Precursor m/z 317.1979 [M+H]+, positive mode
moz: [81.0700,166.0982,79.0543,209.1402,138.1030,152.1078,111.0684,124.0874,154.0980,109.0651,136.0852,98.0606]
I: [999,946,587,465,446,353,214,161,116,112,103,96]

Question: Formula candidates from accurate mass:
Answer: C10H24N10S (0.0 ppm), C9H26ClFN8O (+1.3 ppm), C17H24N4O2 (+2.2 ppm), C10H21FN10O (+7.1 ppm); 18 CHNOPSFCl formulas within 10 ppm
Question: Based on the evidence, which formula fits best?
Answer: C17H24N4O2
Question: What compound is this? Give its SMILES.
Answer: CN(C)c1nccc(C2CN(C(=O)C3CC3C3CC3)CCO2)n1
Question: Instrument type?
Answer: Bruker timsTOF Pro 2
Question: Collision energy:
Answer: 40 eV
Question: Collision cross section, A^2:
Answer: 181.8
